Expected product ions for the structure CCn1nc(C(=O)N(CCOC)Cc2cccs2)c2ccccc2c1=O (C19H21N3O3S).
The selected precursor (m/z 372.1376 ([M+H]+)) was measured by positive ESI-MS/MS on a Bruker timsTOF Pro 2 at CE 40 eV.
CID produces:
ions:
  97.0113: 100
  99.0068: 5
  126.0381: 3
  130.0297: 12
  171.0700: 3
  173.0720: 3
  201.0660: 6
CCS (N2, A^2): 182.1
